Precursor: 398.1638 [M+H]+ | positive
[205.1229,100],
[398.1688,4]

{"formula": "C19H27NO6S", "smiles": "CC(C)c1cc(C(=O)OCC(=O)NC2CCS(=O)(=O)C2)c(O)c(C(C)C)c1", "instrument": "Bruker timsTOF Pro 2", "collision_energy": "20 eV", "ccs": "204.2"}
